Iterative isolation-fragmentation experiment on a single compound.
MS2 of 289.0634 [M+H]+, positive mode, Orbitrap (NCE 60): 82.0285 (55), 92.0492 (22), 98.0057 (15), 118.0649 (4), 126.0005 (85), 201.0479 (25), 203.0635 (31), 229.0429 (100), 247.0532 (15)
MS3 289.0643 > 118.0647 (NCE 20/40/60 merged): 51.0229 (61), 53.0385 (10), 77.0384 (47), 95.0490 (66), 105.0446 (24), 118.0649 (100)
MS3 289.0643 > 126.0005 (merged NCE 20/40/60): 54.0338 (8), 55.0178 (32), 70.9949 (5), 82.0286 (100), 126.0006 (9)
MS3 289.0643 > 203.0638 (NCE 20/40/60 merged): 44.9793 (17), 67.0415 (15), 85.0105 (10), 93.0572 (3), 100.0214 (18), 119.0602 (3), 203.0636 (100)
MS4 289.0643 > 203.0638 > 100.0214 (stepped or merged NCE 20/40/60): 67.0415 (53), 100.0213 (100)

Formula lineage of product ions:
C14H13N2O3S+ -(C6H5NO3S)-> C8H8N+
C14H13N2O3S+ -(C9H9NO2)-> C5H4NOS+
C14H13N2O3S+ -(C3H2O3)-> C11H11N2S+
1. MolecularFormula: C14H12N2O3S
2. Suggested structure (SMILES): CC(=O)N(c1ccccc1)c1nc(C=CC(=O)O)cs1
